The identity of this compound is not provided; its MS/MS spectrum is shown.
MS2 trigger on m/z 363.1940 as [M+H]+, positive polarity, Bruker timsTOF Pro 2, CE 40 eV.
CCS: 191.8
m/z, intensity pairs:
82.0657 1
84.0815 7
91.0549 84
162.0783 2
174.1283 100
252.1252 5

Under [M+H]+, neutral M equals 363.1940 - 1.0073 = 362.1867 Da.
54 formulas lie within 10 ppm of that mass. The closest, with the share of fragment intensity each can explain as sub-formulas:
C17H23FN6O2 +0.2 ppm, 100%
C18H27N4O2P -1.2 ppm, 100%
C19H27ClN4O -1.7 ppm, 100%
C20H22N6O +3.4 ppm, 100%
Candidate C20H22N6O preferred (+3.4 ppm, RDBE 13); candidates such as C17H23FN6O2 achieve the same coverage only with more heteroatom kinds.
Explained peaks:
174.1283 C12H16N+, loss of C8H7N5O
91.0549 C7H7+, loss of C13H16N6O; benzyl/tropylium
84.0815 C5H10N+, loss of C15H13N5O; tetrahydropyridinium (piperidine type)
The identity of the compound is O=C(Nc1cnn(-c2ncccn2)c1)C1CCCCN1Cc1ccccc1, formula C20H22N6O.
